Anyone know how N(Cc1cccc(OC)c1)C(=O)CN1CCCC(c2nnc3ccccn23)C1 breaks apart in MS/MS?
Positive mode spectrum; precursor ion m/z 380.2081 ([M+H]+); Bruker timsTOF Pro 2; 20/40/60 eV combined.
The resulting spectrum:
large: 380.209,215.130,172.088,146.072 | medium: 96.081,121.067,93.045 | small: 122.084
